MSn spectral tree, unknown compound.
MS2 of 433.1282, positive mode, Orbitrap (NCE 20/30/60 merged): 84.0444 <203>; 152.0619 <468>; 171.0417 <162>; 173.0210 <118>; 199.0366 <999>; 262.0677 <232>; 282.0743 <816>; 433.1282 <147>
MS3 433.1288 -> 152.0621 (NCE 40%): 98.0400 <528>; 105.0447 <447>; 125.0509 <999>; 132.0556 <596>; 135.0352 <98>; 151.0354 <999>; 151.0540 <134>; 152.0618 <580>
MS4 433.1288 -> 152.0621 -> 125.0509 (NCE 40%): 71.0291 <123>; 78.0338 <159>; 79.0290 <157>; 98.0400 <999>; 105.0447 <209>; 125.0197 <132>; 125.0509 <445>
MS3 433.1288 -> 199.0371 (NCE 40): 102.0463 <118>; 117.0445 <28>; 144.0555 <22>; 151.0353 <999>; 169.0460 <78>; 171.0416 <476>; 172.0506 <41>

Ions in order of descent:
C21H17F4N4O2+ -(C14H10F3NO2)-> C7H7FN3+ -(CHN)-> C6H6FN2+
C21H17F4N4O2+ -(C11H11FN4O)-> C10H6F3O+
Anyone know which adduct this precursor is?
[M+H]+
What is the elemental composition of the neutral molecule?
C21H16F4N4O2
Name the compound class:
Benzenoids > Benzene and substituted derivatives > Trifluoromethylbenzenes
Write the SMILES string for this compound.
CC1=C(C(=O)Nc2cc3cn[nH]c3cc2F)C(c2ccc(C(F)(F)F)cc2)CC(=O)N1
